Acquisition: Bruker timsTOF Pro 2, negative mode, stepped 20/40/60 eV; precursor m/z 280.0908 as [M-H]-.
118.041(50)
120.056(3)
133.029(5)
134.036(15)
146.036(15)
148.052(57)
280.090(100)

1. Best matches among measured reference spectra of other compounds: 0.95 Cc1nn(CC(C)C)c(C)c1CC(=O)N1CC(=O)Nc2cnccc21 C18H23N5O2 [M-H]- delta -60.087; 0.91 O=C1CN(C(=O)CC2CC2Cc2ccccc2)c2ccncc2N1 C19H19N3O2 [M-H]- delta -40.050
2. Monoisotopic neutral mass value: 281.0976
3. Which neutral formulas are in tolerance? C5H15ClF3N7O (+0.7 ppm), C13H13F2N3O2 (+1.8 ppm), C16H12FN3O (+5.8 ppm), C13H16FN3OS (-6.2 ppm), C9H20N3O3PS (+6.3 ppm); 22 CHNOPSFCl formulas within 10 ppm
4. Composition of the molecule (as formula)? C13H13F2N3O2
5. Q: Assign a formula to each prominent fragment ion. 148.052 C7H6N3O-, 134.036 C6H4N3O-, 118.041 C6H4N3-
6. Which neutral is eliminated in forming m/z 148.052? C6H6F2O
7. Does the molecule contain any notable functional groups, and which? amide, lactam, pyridine
8. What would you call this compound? 1-[2-(3,3-difluorocyclobutyl)acetyl]-1H,2H,3H,4H-pyrido[3,4-b]pyrazin-3-one
9. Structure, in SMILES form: O=C1CN(C(=O)CC2CC(F)(F)C2)c2ccncc2N1
